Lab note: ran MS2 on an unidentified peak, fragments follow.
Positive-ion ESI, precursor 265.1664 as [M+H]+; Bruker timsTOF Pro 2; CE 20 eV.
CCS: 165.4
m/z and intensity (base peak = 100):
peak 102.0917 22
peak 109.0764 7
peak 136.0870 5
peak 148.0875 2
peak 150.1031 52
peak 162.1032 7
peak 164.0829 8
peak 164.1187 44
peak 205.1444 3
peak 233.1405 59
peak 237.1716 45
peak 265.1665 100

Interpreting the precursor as [M+H]+ gives M = 265.1664 - 1.0073, i.e. 264.1591 Da.
Of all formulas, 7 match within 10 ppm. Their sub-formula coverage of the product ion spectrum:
C13H20N4O2 +1.9 ppm, 96%
C10H21FN4O3 -2.4 ppm, 9%
C13H28OS2 +3.7 ppm, 41%
C11H25N2O3P -4.4 ppm, 9%
C12H25ClN2O2 -5.0 ppm, 9%
m/z 102.0917 unexplained by C13H28OS2; explained by C13H20N4O2 as C5H12NO+.
The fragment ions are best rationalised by C13H20N4O2 (delta +1.9 ppm, RDBE 6).
Explaining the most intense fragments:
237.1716 C12H21N4O+, loss of carbon monoxide (CO)
233.1405 C12H17N4O+, loss of methanol (CH4O)
164.1187 C9H14N3+, loss of C4H7NO2
164.0829 C8H10N3O+, loss of C5H11NO
150.1031 C8H12N3+, loss of C5H9NO2
109.0764 C6H9N2+, loss of C7H12N2O2
102.0917 C5H12NO+, loss of C8H9N3O
Possible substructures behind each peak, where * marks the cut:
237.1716 *CN(CCN(*)CCOC)c1nc(C)cnc1C
233.1405 *CCN1CCN(c2nc(C)cnc2C)CC1=O
164.1187 *CCN(C*)c1nc(C)cnc1C
164.0829 *C(=O)CN(*)c1nc(C)cnc1C
Taken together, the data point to 4-(3,6-dimethylpyrazin-2-yl)-1-(2-methoxyethyl)piperazin-2-one (C13H20N4O2; COCCN1CCN(c2nc(C)cnc2C)CC1=O).
